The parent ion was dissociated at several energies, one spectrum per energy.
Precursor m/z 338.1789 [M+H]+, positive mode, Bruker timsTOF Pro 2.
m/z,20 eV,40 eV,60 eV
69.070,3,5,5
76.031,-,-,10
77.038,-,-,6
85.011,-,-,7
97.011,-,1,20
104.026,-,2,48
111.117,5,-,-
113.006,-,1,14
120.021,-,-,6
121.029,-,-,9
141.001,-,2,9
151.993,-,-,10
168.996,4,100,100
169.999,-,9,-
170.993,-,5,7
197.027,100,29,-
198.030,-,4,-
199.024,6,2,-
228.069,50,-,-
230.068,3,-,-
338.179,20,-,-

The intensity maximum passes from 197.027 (C9H9O3S+) at low energy to 168.996 (C7H5O3S+) at high energy.
For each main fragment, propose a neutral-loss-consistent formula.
228.069 C10H14NO3S+; 197.027 C9H9O3S+; 168.996 C7H5O3S+; 113.006 C5H5OS+; 104.026 C7H4O+; 97.011 C5H5S+
Formula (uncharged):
C18H27NO3S
Compound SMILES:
CCS(=O)(=O)c1ccccc1C(=O)N(C)C(C)C1CCCCC1
